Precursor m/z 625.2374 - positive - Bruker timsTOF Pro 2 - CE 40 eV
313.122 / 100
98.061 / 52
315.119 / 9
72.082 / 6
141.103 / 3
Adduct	[2M+H]+
Formula	C14H20N2O4S
Smiles	CS(=O)(=O)c1ccc(OCCNC(=O)N2CCCC2)cc1
